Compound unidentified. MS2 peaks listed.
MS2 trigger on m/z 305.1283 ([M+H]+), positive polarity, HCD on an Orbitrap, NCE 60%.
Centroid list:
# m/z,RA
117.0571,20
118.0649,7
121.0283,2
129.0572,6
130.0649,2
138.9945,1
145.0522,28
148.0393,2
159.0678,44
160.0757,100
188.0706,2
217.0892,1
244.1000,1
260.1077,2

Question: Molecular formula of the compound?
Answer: C19H16N2O2
Question: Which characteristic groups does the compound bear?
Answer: amide; methoxy; benzene ring; pyridine
Question: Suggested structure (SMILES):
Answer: COc1ccc2nccc(C(=O)N3Cc4ccccc4C3)c2c1
